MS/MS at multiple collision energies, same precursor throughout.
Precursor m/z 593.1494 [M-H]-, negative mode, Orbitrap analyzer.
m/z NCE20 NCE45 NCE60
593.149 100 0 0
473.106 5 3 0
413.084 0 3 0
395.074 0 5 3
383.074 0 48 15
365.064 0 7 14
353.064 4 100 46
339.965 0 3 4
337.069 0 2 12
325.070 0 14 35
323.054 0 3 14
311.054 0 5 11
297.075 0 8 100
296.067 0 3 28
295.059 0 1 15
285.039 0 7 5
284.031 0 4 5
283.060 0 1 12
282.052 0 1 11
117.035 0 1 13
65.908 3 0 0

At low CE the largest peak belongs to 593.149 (C27H29O15-); by high CE, 297.075 (C17H13O5-) is largest.
Formula: C27H30O15
Name: Vicenin 2
Smiles: O=c1cc(-c2ccc(O)cc2)oc2c(C3OC(CO)C(O)C(O)C3O)c(O)c(C3OC(CO)C(O)C(O)C3O)c(O)c12
